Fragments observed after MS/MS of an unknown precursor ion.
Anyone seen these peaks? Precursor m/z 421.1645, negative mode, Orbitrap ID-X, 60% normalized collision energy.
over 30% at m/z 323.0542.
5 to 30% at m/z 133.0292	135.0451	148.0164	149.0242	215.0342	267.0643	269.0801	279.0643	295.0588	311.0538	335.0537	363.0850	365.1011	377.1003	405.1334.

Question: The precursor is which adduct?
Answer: [M-H]-
Question: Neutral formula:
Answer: C25H26O6
Question: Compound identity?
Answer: 6,8-Diprenylorobol
Question: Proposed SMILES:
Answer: CC(C)=CCc1c(O)c(CC=C(C)C)c2occ(-c3ccc(O)c(O)c3)c(=O)c2c1O
